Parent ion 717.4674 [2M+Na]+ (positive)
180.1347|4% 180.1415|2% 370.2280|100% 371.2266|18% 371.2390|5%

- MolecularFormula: C17H31F2N3O2
- Any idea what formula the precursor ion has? C34H62F4N6NaO4+
- Propose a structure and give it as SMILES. CC(CO)(NC(=O)NC1CCN(CC(F)F)CC1)C1CCCCC1
- Instrument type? Bruker timsTOF Pro 2
- CE: 20/40/60 eV combined
- CCS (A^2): 263.2
